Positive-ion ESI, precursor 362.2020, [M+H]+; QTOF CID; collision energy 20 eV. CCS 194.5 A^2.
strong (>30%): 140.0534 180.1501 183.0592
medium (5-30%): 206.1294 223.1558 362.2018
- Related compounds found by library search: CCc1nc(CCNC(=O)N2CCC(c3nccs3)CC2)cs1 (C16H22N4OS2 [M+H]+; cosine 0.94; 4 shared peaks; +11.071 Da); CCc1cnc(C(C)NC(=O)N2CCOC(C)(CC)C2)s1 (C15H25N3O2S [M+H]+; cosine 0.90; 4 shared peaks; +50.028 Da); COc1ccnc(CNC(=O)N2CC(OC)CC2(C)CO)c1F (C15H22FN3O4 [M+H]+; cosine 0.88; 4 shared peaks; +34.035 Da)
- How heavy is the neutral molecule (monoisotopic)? 361.1936
- Neutral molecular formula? C18H27N5OS
- Assigned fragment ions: 223.1558 C11H19N4O+, 206.1294 C11H16N3O+, 183.0592 C8H11N2OS+, 180.1501 C10H18N3+, 140.0534 C7H10NS+
- Name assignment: N-[1-(2-ethyl-1,3-thiazol-4-yl)ethyl]-4-(1-ethyl-1H-pyrazol-4-yl)piperidine-1-carboxamide
- Best-matching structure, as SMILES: C1CN(C(=O)NC(C)c2csc(CC)n2)CCC1c1cnn(CC)c1
